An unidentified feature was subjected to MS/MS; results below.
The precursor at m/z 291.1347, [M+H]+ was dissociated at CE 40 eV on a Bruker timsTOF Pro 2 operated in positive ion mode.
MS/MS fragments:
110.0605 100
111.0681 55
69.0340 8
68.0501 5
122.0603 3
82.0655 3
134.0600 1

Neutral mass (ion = [M+H]+): 291.1347 - 1.0073 = 290.1274 Da.
29 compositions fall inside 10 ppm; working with C15H18N2O4 (+2.6 ppm; RDBE 8).
Fragment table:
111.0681 C6H9NO+, loss of C9H10NO3
110.0605 C6H8NO+, loss of C9H11NO3
68.0501 C4H6N+, loss of C11H13NO4
Cleavage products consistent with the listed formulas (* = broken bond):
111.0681 *Cc1nc(C)c(C)o1
110.0605 *Cc1nc(C)c(C)o1
Match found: C15H18N2O4 / O=C(COC)Nc1ccc(OCc2nc(C)c(C)o2)cc1
